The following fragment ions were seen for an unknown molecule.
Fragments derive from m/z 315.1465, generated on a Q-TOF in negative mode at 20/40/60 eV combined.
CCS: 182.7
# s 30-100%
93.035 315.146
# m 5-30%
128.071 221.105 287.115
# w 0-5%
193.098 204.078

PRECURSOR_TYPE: [M-H]-. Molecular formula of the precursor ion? C16H19N4O3-. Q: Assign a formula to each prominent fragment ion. 287.115 C14H15N4O3-, 221.105 C10H13N4O2-, 128.071 C6H10NO2-, 93.035 C6H5O-. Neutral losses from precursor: C2H4 (ethylene) to 287.115. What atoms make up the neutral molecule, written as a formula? C16H20N4O3. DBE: 9. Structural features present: amide; methoxy; benzene ring. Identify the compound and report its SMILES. c1(COc2ccccc2)n[nH]c(CNC(=O)C2(OC)CCC2)n1.
